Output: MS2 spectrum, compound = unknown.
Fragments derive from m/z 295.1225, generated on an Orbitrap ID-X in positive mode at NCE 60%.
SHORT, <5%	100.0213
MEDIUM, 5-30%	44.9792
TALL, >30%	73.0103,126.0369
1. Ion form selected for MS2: [M+H]+
2. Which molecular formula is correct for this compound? C13H18N4O2S
3. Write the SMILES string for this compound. CCc1onc(C)c1NC(=O)NC(C)c1ncc(C)s1
